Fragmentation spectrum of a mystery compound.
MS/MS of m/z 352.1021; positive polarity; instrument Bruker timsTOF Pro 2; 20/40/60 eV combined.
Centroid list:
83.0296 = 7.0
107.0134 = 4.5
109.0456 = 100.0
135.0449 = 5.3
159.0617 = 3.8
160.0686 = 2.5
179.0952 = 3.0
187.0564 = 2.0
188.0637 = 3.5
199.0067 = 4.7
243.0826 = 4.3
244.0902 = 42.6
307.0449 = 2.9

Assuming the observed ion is [M+H]+, M is 352.1021 - 1.0073 = 351.0948 Da.
At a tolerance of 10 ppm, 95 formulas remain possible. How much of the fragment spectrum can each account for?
C16H16F2N3O2P 0.0 ppm, 100%
C15H12F3N5O2 +1.5 ppm, 100%
C12H13F4N5O3 -1.8 ppm, 100%
C17H18FNO4S +2.2 ppm, 100%
C10H13ClF3N9 +3.9 ppm, 100%
Spectrum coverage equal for C17H18FNO4S and C15H12F3N5O2. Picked C17H18FNO4S, +2.2 ppm, RDBE 9.
Sub-formulas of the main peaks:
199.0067 C8H7O4S+, loss of C9H12FN
109.0456 C7H6F+, loss of C10H13NO4S; fluorobenzyl
Fragment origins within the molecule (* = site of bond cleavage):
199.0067 *S(=O)(=O)c1ccc2c(c1)OCCO2
109.0456 *Cc1cccc(F)c1
Result: N-ethyl-N-[(3-fluorophenyl)methyl]-2,3-dihydro-1,4-benzodioxine-6-sulfonamide | C17H18FNO4S | CCN(Cc1cccc(F)c1)S(=O)(=O)c1ccc2c(c1)OCCO2
